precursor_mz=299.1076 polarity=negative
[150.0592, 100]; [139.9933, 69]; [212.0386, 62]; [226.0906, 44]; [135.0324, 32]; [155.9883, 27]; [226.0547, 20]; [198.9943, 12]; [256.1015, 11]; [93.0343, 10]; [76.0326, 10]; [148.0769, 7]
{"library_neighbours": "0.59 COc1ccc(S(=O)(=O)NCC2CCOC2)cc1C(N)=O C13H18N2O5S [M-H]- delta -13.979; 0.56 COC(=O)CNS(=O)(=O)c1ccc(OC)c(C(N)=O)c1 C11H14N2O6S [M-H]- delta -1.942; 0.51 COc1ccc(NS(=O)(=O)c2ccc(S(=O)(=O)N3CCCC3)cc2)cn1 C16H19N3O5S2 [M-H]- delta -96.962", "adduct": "[M-H]-", "neutral_mass": "300.1144", "formula": "C13H20N2O4S", "fragments": "256.1015 C12H18NO3S-; 226.0906 C11H16NO2S-; 226.0547 C10H12NO3S-; 198.9943 C7H5NO4S-; 150.0592 C5H12NO2S-; 139.9933 C6H4O2S-; 135.0324 C7H5NO2-; 76.0326 C6H4-", "groups": "amide; methoxy; sulfonamide; benzene ring", "smiles": "CCC(C)(C)NS(=O)(=O)c1ccc(OC)c(C(N)=O)c1", "instrument": "Bruker timsTOF Pro 2", "collision_energy": "40 eV", "ccs": "171.2"}
